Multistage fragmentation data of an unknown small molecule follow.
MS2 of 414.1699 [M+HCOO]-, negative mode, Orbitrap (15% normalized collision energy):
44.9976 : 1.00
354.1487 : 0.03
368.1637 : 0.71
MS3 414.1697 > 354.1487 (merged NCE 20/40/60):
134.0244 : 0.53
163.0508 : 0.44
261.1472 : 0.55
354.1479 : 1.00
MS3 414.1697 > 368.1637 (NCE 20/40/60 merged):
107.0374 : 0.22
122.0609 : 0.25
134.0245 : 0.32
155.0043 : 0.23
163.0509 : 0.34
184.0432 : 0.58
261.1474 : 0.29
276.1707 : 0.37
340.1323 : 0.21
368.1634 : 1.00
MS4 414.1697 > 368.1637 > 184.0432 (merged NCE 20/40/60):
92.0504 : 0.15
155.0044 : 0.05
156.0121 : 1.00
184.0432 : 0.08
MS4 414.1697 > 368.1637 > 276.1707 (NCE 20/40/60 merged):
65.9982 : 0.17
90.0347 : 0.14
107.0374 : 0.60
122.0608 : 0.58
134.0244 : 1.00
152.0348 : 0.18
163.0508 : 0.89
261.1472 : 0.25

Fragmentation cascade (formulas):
C18H28N3O6S- -(C2H4O2)-> C16H24N3O4S-
C18H28N3O6S- -(CH2O2)-> C17H26N3O4S- -(C9H16N2O2)-> C8H10NO2S-
C18H28N3O6S- -(CH2O2)-> C17H26N3O4S- -(C2H4O2S)-> C15H22N3O2-
{"formula": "C17H27N3O4S", "class": "Benzene and substituted derivatives / Benzoic acids and derivatives", "smiles": "CCN1CCCC1CNC(=O)c1cc(S(=O)(=O)CC)c(N)cc1OC", "name": "amisulpride"}
